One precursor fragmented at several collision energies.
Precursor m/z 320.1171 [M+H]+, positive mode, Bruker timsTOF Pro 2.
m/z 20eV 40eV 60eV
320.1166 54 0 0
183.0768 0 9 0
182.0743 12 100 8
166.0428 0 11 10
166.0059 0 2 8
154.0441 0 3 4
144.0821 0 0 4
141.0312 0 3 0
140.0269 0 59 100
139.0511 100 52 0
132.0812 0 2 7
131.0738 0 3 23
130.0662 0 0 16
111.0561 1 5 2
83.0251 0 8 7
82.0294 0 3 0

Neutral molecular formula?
C16H18ClN3O2
Output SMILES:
Cc1noc(CCC(=O)N2CC(C)(C)c3c(Cl)cccc32)n1
